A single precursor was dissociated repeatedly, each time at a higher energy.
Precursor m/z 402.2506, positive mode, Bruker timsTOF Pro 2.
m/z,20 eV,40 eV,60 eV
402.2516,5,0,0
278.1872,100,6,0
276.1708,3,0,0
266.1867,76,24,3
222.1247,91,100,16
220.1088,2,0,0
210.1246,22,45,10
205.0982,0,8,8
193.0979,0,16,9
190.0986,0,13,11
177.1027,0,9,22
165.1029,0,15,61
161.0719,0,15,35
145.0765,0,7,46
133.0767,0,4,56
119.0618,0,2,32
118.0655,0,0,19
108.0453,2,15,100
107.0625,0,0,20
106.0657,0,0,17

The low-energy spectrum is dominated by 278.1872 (C15H24N3O2+), the high-energy spectrum by 108.0453 (C6H6NO+).
adduct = [M+H]+
formula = C21H31N5O3
smiles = c1cc(C(=O)NCC2CC(=O)N(C(C)(C)C)C2c2cnn(CCOC)c2)n(C)c1
